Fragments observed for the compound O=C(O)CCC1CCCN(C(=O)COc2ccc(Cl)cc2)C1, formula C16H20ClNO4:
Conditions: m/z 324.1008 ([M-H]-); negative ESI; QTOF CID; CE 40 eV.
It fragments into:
Big peaks [>30%]	126.995 [C6H4ClO-], 156.103 [C8H14NO2-]
Mid-size peaks [5-30%]	166.990 [C8H4ClO2-]
Collision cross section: 187.3
